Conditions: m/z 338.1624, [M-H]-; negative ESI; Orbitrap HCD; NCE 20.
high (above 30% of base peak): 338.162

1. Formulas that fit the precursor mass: C18H21N5O2 (+0.4 ppm), C15H30FNO2S2 (-1.5 ppm), C15H25ClF3N3 (+2.3 ppm); 17 CHNOPSFCl formulas within 5 ppm
2. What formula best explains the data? C18H21N5O2
